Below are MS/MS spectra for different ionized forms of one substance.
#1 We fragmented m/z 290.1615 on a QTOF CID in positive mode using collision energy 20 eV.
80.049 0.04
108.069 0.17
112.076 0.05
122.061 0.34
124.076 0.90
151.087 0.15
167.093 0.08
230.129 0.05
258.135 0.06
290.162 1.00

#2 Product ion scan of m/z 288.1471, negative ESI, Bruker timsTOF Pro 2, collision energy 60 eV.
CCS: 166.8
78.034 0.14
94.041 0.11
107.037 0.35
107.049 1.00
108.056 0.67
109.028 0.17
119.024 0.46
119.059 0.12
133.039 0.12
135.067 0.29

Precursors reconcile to 289.1542 from 290.1615 as [M+H]+, 289.1544 from 288.1471 as [M-H]-.
Write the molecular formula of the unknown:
C14H19N5O2
Major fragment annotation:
from the [M+H]+ precursor, 167.093 C7H11N4O+; 151.087 C8H11N2O+; 124.076 C7H10NO+; 122.061 C7H8NO+; 108.069 C6H8N2+
Propose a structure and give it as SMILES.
COc1cncc(CN2CC(OC)C(c3c[nH]nn3)C2)c1
